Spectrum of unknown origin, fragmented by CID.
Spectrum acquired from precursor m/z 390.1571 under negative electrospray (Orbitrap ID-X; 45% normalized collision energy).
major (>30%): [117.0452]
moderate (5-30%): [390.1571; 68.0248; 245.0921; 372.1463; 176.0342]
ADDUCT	[M-H]-
FORMULA	C21H21N5O3
GROUPS	amide, benzene ring, morpholine
SMILES	Cc1c(NC(=O)c2ccc(-n3cnnc3)cc2)cccc1C(=O)N1CCOCC1
